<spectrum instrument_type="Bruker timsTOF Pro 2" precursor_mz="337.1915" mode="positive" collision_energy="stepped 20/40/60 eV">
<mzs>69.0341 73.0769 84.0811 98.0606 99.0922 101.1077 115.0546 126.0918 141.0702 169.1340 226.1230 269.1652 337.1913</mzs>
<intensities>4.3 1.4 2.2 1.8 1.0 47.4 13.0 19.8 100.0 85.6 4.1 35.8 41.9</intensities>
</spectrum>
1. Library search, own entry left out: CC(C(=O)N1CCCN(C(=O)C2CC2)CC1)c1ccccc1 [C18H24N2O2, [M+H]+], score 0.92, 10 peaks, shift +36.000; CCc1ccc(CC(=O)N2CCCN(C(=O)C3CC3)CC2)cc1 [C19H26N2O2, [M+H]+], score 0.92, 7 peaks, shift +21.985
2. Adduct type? [M+H]+
3. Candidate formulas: C13H26ClFN6O (+0.5 ppm), C8H23F3N8O3 (-0.9 ppm), C21H24N2O2 (+1.3 ppm), C18H25FN2O3 (-2.1 ppm); 32 CHNOPSFCl formulas within 10 ppm
4. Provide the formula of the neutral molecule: C21H24N2O2
5. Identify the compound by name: 1-(4-cyclopropanecarbonyl-1,4-diazepan-1-yl)-2-(naphthalen-1-yl)ethan-1-one
6. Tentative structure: O=C(Cc1cccc2ccccc12)N1CCCN(C(=O)C2CC2)CC1
